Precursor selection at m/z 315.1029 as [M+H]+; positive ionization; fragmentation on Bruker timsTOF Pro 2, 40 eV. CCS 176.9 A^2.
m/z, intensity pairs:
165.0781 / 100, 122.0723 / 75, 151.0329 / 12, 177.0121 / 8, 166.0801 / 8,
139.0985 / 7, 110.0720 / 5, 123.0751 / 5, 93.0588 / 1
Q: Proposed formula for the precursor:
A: C14H15N6OS+
Q: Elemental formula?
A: C14H14N6OS
Q: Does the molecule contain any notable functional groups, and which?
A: urea, benzene ring, thiazole
Q: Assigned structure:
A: s1c(NC(=O)NCc2nnc3n2CCC3)nc2ccccc12
